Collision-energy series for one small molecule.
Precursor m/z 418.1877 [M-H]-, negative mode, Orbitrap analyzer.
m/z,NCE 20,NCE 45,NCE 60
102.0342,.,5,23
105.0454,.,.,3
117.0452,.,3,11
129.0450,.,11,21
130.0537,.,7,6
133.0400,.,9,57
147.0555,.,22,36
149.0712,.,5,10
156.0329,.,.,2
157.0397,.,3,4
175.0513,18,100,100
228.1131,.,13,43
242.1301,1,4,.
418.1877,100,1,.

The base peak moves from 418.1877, C23H24N5O3-, at the lowest energy to 175.0513, C9H7N2O2-, at the highest.
Predicted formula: C23H25N5O3. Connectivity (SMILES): CC(=O)Nc1ccc(NC(=O)Cn2nc(C(=O)N3CCCCC3)c3ccccc32)cc1. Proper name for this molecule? N-(4-ACETAMIDOPHENYL)-2-[3-(PIPERIDINE-1-CARBONYL)-1H-INDAZOL-1-YL]ACETAMIDE.
